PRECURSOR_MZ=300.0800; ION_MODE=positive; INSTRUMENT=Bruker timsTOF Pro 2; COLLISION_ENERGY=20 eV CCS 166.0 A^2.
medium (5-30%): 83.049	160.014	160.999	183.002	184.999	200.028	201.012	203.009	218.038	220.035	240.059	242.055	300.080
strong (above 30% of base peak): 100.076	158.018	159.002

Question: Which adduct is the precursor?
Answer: [M+H]+
Question: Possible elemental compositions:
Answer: C14H15ClFNO3 (+0.9 ppm), C17H14ClNO2 (+4.7 ppm), C10H8F3N7O (-5.1 ppm), C12H12ClF2N5 (-7.4 ppm); 48 CHNOPSFCl formulas within 10 ppm
Question: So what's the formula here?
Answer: C14H15ClFNO3
Question: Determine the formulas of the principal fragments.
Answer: 183.002 C9H5ClFO+, 158.018 C7H6ClFN+, 100.076 C5H10NO+
Question: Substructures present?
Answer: carboxylic acid; amide; benzene ring; aryl fluoride; aryl chloride
Question: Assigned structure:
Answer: C=CCCC(=O)NC(CC(=O)O)c1ccc(Cl)c(F)c1
